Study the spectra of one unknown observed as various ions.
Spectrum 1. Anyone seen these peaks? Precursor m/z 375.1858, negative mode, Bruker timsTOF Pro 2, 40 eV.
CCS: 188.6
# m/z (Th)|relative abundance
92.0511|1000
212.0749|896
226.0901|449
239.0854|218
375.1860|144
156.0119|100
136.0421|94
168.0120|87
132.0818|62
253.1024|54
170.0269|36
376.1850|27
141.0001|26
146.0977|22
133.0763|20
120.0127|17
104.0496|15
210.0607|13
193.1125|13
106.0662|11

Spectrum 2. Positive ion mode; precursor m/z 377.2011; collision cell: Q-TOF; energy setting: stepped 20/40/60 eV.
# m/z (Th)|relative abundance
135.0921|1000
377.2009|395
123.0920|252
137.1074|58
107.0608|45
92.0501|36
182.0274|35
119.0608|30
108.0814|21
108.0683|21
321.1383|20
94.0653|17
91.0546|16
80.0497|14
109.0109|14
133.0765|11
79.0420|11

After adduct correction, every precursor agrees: 376.1931 from 375.1858 as [M-H]-; 376.1938 from 377.2011 as [M+H]+.
Question: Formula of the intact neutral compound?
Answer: C19H28N4O2S
Question: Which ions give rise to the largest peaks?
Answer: from the [M+H]+ precursor, 137.1074 C8H13N2+; 135.0921 C8H11N2+; 123.0920 C7H11N2+; 107.0608 C6H7N2+; 92.0501 C6H6N+
Question: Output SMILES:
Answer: c1(CNCc2cnccc2N(C)C)ccccc1S(=O)(=O)NC(C)(C)C
